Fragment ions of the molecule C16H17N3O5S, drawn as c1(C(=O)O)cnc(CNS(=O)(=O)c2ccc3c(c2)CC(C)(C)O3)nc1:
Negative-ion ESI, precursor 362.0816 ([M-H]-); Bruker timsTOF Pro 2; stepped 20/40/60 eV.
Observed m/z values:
# minor (<5%)
106.0414 [C5H4N3-], 210.0308
# moderate (5-30%)
146.0734, 162.0684, 362.0812 [C16H16N3O5S-]
# major (>30%)
147.0818 [C10H11O-], 318.0923 [C15H16N3O3S-]
Collision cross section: 187.4
